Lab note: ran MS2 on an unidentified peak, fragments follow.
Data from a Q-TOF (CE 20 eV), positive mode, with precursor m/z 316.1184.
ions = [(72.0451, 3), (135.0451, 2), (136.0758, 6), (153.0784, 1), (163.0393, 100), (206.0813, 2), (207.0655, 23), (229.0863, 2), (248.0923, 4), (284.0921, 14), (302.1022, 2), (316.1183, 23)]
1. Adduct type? [M+H]+
2. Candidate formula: C17H17NO5
3. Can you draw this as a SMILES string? COC(=O)c1cccc(C(=O)N2CCOC(c3ccco3)C2)c1
